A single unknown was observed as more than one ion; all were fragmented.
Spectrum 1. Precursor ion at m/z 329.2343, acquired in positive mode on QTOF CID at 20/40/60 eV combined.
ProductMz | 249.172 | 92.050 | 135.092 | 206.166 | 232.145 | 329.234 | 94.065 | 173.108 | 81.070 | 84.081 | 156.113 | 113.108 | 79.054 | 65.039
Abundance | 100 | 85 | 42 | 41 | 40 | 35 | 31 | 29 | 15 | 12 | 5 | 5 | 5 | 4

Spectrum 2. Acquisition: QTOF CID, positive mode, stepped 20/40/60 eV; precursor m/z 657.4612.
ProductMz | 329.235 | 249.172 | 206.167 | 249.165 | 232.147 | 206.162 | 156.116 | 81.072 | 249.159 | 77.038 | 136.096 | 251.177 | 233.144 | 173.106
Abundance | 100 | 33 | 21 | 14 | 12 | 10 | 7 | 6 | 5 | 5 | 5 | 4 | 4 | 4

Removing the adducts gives 328.2270 from 329.2343 as [M+H]+; 328.2270 from 657.4612 as [2M+H]+.
1. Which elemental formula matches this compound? C19H28N4O
2. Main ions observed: from the [2M+H]+ precursor, 329.235 C19H29N4O+, 249.172 C13H21N4O+, 173.106 C11H13N2+, 77.038 C6H5+
3. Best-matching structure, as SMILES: c1cncc(CN(C)CC2CCN(C(=O)NC3C=CCCC3)C2)c1
